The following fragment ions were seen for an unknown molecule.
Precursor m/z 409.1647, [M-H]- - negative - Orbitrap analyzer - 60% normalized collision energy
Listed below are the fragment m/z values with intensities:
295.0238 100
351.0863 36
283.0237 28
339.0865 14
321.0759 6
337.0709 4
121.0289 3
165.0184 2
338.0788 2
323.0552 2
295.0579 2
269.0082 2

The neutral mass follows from [M-H]- as 409.1647 + 1.0073 = 410.1720 Da.
5 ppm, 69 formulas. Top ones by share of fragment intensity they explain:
C11H27N10O3PS -1.5 ppm, 98%
C22H28F2O3S -1.8 ppm, 99%
C12H27ClN10O2S -1.9 ppm, 98%
C24H26O6 -2.3 ppm, 99%
Rather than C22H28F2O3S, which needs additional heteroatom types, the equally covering C24H26O6 is selected (-2.3 ppm, RDBE 12).
Reading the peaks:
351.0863 C20H15O6-, loss of C4H10
339.0865 C19H15O6-, loss of C5H10
337.0709 C19H13O6-, loss of C5H12
321.0759 C19H13O5-, loss of C5H12O
283.0237 C15H7O6-, loss of C9H18
Compound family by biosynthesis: Shikimates and Phenylpropanoids > Xanthones > Plant xanthones
The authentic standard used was 1-Isomangostin, C24H26O6, SMILES COc1c(O)cc2oc3cc(O)c4c(c3c(=O)c2c1CC=C(C)C)OC(C)(C)CC4.
Other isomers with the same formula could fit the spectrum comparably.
